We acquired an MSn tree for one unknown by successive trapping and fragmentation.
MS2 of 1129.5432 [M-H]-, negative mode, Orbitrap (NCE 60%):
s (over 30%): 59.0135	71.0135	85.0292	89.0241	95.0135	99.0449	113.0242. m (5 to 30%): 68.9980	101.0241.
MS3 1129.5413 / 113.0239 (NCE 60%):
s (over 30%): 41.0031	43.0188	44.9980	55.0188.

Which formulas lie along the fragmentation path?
C55H85O24-, minus C50H80O21 gives C5H5O3-
Elemental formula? C55H86O24
Can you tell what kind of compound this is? Prenol lipids / Terpene glycosides
State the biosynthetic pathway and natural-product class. Terpenoids > Triterpenoids
Candidate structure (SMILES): CC=C(C)C(=O)OC1C(O)C2(COC(C)=O)C(O)CC3(C)C(=CCC4C5(C)CCC(OC6OC(C(=O)O)C(OC7OC(CO)C(O)C(O)C7O)C(O)C6OC6OC(CO)C(O)C(O)C6O)C(C)(CO)C5CCC43C)C2CC1(C)C
